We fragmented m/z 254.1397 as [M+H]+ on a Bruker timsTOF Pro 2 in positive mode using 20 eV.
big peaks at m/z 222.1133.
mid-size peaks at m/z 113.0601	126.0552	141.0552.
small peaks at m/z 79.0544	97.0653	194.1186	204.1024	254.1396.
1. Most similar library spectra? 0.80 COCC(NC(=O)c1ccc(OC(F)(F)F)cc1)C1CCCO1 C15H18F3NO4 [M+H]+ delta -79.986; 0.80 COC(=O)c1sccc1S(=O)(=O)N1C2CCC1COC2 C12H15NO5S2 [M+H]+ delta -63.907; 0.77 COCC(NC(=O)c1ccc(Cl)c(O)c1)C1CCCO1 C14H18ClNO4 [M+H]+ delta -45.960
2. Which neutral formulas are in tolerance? C13H19NO4 (+4.0 ppm), C7H20N5O3P (+8.1 ppm), C10H23NO4S (-9.3 ppm); 11 CHNOPSFCl formulas within 10 ppm
3. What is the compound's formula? C13H19NO4
4. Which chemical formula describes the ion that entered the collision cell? C13H20NO4+
5. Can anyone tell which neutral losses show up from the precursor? CH4O (methanol) to 222.1133
6. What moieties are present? ester; amide; methoxy
7. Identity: methyl 2-({7-oxabicyclo[2.2.1]heptan-2-yl}carbamoyl)cyclobutane-1-carboxylate
8. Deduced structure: COC(=O)C1CCC1C(=O)NC1CC2CCC1O2
